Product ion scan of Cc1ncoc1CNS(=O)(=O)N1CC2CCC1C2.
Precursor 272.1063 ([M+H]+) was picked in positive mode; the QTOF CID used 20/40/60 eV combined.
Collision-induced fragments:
STRONG, >30%:
98.097 175.018 272.107
MEDIUM, 5-30%:
81.071 97.053 111.056
WEAK, <5%:
83.061
